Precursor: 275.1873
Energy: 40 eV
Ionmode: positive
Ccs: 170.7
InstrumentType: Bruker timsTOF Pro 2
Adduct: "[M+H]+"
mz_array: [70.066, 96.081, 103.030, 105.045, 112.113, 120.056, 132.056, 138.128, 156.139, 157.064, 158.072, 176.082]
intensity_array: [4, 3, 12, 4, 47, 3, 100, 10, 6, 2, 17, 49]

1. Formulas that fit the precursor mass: C15H22N4O (+2.4 ppm), C15H30S2 (+4.1 ppm), C14H27ClN2O (-4.3 ppm), C14H26O5 (+7.3 ppm); 9 CHNOPSFCl formulas within 10 ppm
2. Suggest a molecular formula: C15H22N4O
3. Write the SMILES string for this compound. CC1CCN(CC(O)CNc2cc(C#N)ccn2)CC1
